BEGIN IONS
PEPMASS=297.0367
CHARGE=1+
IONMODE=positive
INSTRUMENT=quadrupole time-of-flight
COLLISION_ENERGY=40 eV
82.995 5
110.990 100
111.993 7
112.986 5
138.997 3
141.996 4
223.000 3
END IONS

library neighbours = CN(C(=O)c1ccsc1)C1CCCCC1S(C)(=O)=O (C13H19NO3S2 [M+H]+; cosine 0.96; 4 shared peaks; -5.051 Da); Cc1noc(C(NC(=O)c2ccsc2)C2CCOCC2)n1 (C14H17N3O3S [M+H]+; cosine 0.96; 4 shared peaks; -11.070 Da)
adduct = [M+H]+
neutral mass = 296.0289
candidate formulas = C12H4N6O4 (+0.1 ppm), C11H12Cl2F2N2O (-0.2 ppm), C20H8OS (-0.5 ppm), C12H12N2O3S2 (+1.7 ppm); 74 CHNOPSFCl formulas within 10 ppm
formula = C12H12N2O3S2
precursor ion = C12H13N2O3S2+
fragments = 141.996 C5H4NO2S+, 110.990 C5H3OS+, 82.995 C4H3S+
smiles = CCOC(=O)c1csc(CNC(=O)c2ccsc2)n1
